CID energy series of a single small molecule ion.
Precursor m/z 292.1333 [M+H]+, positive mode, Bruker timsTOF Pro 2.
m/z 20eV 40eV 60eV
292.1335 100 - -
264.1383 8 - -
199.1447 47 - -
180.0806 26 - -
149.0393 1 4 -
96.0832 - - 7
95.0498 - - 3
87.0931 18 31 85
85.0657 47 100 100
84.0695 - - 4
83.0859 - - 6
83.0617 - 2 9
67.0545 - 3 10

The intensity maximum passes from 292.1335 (C11H22N3O4S+) at low energy to 85.0657 (C5H9O+) at high energy.
Which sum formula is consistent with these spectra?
C11H21N3O4S
What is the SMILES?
CNS(=O)(=O)N1CCN(C(=O)C2CCCCO2)CC1
